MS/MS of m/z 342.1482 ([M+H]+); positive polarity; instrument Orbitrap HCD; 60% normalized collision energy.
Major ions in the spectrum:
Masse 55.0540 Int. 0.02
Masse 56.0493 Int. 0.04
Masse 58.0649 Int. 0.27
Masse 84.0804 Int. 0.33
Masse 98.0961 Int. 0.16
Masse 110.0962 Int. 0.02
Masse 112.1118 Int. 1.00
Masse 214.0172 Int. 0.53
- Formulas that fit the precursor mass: C15H23N3O4S (0.0 ppm), C13H17F2N7O2 (-0.7 ppm), C12H24FN3O5S (-3.4 ppm), C17H24ClNO4 (+4.5 ppm); 27 CHNOPSFCl formulas within 5 ppm
- Neutral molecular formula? C15H23N3O4S
- Annotate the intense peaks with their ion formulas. 214.0172 C8H8NO4S+, 112.1118 C7H14N+, 84.0804 C5H10N+
- Class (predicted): Benzene and substituted derivatives / Benzenesulfonamides
- Structure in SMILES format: CCN1CCCC1CNC(=O)c1cc(S(N)(=O)=O)ccc1OC
- What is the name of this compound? Levosulpiride
